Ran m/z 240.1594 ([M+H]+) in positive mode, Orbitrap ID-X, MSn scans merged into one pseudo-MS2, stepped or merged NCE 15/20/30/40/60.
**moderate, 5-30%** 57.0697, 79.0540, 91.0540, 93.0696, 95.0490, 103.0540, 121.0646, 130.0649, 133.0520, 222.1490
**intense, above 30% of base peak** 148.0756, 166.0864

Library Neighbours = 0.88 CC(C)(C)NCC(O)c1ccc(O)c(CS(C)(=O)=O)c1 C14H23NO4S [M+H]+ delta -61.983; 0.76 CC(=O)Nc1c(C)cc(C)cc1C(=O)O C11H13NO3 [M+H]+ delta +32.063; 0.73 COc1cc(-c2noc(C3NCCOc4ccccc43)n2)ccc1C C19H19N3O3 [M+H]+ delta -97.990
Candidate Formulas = C13H21NO3 (-0.1 ppm), C11H23F2NS (+0.8 ppm), C6H21N7OS (-3.0 ppm), C8H22ClN5O (+3.5 ppm), C10H22FNO4 (-4.9 ppm); 6 CHNOPSFCl formulas within 5 ppm
Formula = C13H21NO3
Fragments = 222.1490 C13H20NO2+, 166.0864 C9H12NO2+, 148.0756 C9H10NO+, 133.0520 C8H7NO+, 130.0649 C9H8N+, 121.0646 C8H9O+, 95.0490 C6H7O+, 91.0540 C7H7+
Diagnostic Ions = 91.0540 = benzyl/tropylium; 57.0697 = butyl cation
Class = Benzene and substituted derivatives / Benzyl alcohols
Smiles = CC(C)(C)NCC(O)c1ccc(O)c(CO)c1
Name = Salbutamol
